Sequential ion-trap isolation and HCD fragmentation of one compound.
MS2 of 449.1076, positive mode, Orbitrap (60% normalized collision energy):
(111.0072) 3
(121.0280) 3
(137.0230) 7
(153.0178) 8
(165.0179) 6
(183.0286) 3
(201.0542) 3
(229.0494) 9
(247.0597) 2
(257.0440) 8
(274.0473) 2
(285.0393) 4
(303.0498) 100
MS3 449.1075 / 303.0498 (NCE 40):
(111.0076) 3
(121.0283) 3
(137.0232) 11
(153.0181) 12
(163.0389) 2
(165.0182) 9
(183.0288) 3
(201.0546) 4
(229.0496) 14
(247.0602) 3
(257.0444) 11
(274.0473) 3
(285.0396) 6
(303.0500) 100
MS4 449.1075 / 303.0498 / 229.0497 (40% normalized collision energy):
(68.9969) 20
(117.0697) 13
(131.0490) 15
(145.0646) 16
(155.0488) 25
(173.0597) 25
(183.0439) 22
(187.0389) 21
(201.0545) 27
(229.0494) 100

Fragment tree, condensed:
C21H21O11+, minus C6H10O4 gives C15H11O7+
Adduct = [M+H]+
Formula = C21H20O11
Smiles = c1cc(O)c(O)cc1-c1oc2cc(OC3OC(C)C(O)C(O)C3O)cc(O)c2c(=O)c1O
Name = Vincetoxicoside B
Reported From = Hypericum japonicum, Arabidopsis thaliana
